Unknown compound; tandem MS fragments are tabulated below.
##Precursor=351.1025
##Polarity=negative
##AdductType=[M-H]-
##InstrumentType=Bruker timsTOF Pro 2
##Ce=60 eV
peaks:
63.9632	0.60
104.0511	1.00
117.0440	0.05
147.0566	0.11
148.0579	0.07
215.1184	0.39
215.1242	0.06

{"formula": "C16H20N2O5S", "smiles": "CC1(C(=O)O)CCN(C(=O)c2ccc(N3CCCS3(=O)=O)cc2)C1"}
